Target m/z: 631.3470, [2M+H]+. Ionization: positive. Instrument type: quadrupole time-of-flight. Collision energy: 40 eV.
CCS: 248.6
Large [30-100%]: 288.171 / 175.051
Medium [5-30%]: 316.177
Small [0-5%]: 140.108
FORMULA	C16H21N5O2
SMILES	COc1ccc(C(=O)N2C(C)CCCC2C)cc1-n1cnnn1
NAME	1-[4-methoxy-3-(1H-1,2,3,4-tetrazol-1-yl)benzoyl]-2,6-dimethylpiperidine
